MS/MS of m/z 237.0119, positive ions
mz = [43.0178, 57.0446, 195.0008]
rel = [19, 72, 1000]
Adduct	[M+H]+
Formula	C5H8N4O3S2
Precursor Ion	C5H9N4O3S2+
Fragments	195.0008 C3H7N4O2S2+
Class	Azoles / Thiadiazoles
Smiles	CC(=O)N=c1sc(S(N)(=O)=O)nn1C
Name	methazolamide
Instrument	Orbitrap ID-X
Collision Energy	NCE 30%
